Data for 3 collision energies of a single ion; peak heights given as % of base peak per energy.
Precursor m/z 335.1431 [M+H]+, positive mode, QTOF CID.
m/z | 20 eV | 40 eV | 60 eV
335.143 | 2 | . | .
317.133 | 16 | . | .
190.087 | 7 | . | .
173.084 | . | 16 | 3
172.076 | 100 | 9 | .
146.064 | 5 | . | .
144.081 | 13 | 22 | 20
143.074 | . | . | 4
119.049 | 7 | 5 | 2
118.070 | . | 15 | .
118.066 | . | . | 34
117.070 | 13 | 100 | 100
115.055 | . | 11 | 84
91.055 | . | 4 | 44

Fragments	317.133 C17H21N2O2S+, 173.084 C11H11NO+, 172.076 C11H10NO+, 144.081 C10H10N+, 118.070 C5H12NS+, 118.066 C8H8N+, 91.055 C7H7+
Formula	C17H22N2O3S
Smiles	Cc1ccc(-c2nc(CS(=O)CC(=O)NCC(C)C)co2)cc1
Name	2-{[2-(4-methylphenyl)-1,3-oxazol-4-yl]methanesulfinyl}-N-(2-methylpropyl)acetamide
